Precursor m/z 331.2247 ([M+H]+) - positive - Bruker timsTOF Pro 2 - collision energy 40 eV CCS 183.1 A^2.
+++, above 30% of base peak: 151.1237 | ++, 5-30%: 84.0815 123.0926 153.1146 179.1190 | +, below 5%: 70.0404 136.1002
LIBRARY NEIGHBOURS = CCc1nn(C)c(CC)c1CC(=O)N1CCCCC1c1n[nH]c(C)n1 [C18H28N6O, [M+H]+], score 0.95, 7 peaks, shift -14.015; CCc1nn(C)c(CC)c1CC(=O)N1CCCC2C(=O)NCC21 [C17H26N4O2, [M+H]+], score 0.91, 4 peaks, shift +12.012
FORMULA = C17H26N6O
PRECURSOR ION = C17H27N6O+
FRAGMENTS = 153.1146 C7H13N4+, 151.1237 C9H15N2+, 84.0815 C5H10N+
GROUPS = amide, piperidine, pyrazole
SMILES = CCc1nn(C)c(CC)c1CC(=O)N1CCCCC1c1nc[nH]n1
